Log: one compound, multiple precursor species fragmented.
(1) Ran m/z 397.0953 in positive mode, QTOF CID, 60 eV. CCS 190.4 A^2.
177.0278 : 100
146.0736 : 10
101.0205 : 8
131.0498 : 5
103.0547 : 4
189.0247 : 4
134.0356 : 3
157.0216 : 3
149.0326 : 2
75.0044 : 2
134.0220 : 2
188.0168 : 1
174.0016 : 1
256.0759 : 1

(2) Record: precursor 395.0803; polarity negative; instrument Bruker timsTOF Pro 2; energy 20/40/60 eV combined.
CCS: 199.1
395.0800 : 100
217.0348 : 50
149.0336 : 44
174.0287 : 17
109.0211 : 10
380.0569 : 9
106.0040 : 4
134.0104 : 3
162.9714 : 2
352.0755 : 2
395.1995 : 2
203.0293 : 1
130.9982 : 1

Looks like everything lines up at 396.0880 from 397.0953 as [M+H]+; 396.0876 from 395.0803 as [M-H]- neutral.
FORMULA: C17H15F3N4O2S
FRAGMENTS: from the [M+H]+ precursor, 177.0278 C6H4F3N2O+
SMILES: COc1ccc(-c2nc(NC(=O)c3cn(C)nc3C(F)(F)F)sc2C)cc1
